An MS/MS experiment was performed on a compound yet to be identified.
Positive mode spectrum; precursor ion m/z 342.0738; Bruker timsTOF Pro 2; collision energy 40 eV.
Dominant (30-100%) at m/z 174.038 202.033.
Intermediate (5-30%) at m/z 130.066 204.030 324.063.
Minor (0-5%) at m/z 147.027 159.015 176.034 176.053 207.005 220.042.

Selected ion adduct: [M+H]+
What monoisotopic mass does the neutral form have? 341.0657
What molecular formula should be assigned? C17H15N3OS2
What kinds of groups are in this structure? amide, benzene ring, thiazole
Enter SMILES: c1cc(C)ccc1-c1nc(C(=O)Nc2nc3c(s2)CCC3)cs1
